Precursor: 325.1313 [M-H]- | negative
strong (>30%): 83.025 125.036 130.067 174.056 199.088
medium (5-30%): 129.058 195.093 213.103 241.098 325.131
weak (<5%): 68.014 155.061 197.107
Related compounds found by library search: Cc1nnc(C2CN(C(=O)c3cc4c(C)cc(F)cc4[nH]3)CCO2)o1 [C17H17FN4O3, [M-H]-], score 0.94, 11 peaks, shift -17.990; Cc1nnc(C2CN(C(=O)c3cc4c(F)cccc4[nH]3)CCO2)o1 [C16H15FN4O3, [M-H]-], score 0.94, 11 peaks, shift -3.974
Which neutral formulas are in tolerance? C17H18N4O3 (+2.1 ppm), C14H22ClF3N2O (+4.0 ppm), C13H22F3N2O2P (+4.5 ppm), C14H19F5N2O (-9.7 ppm); 45 CHNOPSFCl formulas within 10 ppm
Suggest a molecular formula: C17H18N4O3
Which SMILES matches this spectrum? Cc1ccc2cc(C(=O)N3CCOC(c4nnc(C)o4)C3)[nH]c2c1
So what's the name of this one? 6-methyl-2-[2-(5-methyl-1,3,4-oxadiazol-2-yl)morpholine-4-carbonyl]-1H-indole
Instrument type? Bruker timsTOF Pro 2
CE: stepped 20/40/60 eV
Collision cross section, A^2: 177.8
